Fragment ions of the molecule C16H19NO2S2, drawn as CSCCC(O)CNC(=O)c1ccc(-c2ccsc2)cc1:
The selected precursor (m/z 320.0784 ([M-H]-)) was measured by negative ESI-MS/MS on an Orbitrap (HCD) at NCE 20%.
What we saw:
abundant	46.9956 [CH3S-] 272.0741 [C15H14NO2S-] 320.0773 [C16H18NO2S2-]
less abundant	216.0479 [C12H10NOS-] 244.0427 [C13H10NO2S-]
low abundance	159.0265 [C10H7S-] 202.0325 [C11H8NOS-] 270.0580
